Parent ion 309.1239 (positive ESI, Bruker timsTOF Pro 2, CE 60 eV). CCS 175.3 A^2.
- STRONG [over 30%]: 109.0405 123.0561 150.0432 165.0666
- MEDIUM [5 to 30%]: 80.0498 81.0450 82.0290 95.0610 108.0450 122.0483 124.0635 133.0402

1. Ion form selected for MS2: [M+H]+
2. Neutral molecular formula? C18H16N2O3
3. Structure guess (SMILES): COc1ccc(NC(=O)COc2cccc3ccccc23)cn1
